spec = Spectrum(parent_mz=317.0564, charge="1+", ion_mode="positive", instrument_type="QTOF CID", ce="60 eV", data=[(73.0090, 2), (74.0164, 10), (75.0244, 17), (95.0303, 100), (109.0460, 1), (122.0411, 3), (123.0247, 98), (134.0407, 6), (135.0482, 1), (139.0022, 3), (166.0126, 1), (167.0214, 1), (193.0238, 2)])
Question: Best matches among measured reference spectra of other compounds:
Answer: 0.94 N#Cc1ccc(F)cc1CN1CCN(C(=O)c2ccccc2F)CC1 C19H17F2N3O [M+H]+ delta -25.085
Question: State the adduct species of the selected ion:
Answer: [M+H]+
Question: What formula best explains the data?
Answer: C16H10F2N2OS
Question: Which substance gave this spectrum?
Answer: 2-fluoro-N-[4-(4-fluorophenyl)-1,3-thiazol-5-yl]benzamide
Question: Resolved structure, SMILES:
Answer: O=C(Nc1scnc1-c1ccc(F)cc1)c1ccccc1F
